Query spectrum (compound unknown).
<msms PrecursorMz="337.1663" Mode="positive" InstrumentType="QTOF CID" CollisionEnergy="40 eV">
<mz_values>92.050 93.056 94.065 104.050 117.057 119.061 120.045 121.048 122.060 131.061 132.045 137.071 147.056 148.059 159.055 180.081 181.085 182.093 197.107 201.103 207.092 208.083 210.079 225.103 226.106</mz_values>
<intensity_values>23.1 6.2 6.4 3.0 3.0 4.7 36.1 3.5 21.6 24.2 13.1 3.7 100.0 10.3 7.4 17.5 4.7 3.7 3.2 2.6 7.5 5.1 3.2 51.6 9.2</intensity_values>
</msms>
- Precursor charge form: [M+H]+
- Theoretical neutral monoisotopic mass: 336.1586
- Deduce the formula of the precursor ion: C19H21N4O2+
- Major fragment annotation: 225.103 C14H13N2O+, 147.056 C8H7N2O+, 120.045 C7H6NO+
- What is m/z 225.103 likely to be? C14H13N2O+
- Which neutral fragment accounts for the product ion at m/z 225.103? C5H8N2O
- Suggest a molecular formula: C19H20N4O2
- What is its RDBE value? 12
- Which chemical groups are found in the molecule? amide; benzene ring; pyridine
- Name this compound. 6-methyl-N-[phenyl(5-propyl-1,2,4-oxadiazol-3-yl)methyl]pyridine-3-carboxamide
- Compound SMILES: c1(C(NC(=O)c2ccc(C)nc2)c2ccccc2)noc(CCC)n1
